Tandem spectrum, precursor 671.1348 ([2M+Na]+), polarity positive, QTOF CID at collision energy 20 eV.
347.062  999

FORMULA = C15H11F3N2O3
